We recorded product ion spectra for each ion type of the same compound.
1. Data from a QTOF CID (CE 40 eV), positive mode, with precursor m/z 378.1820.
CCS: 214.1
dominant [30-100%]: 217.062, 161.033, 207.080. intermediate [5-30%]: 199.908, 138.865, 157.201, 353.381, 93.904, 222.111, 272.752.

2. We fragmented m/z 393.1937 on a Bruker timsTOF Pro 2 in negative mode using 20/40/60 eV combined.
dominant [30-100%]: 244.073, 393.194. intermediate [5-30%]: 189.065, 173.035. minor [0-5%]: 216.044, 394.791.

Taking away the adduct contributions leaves 394.2013 from 378.1820 as [M+H-NH3]+, 394.2010 from 393.1937 as [M-H]-.
Formula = C22H26N4O3
Fragments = from the [M-H]- precursor, 244.073 C12H10N3O3-; 189.065 C10H9N2O2-; 173.035 C9H5N2O2-
Smiles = CCn1c(=O)[nH]c2cc(C(=O)NCC(N)c3ccc(C(C)C)cc3)ccc2c1=O
